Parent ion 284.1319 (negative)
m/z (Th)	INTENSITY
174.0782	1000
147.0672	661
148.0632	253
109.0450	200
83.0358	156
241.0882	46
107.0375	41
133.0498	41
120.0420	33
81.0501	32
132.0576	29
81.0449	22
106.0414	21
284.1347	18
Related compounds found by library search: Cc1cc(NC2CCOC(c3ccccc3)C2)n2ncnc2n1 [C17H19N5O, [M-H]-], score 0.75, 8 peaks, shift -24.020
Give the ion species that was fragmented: [M-H]-
Formulas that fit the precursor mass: C15H16FN5 (+0.7 ppm), C12H22F3NOS (+6.2 ppm), C10H22F2N3O2P (-9.1 ppm); 22 CHNOPSFCl formulas within 10 ppm
Formula: C15H16FN5
Canonical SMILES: Cc1cc(NC(C)Cc2ccc(F)cc2)n2ncnc2n1
Identify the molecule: N-[1-(4-fluorophenyl)propan-2-yl]-5-methyl-[1,2,4]triazolo[1,5-a]pyrimidin-7-amine
Instrument: Bruker timsTOF Pro 2
CE: 40 eV
Collision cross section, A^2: 168.7
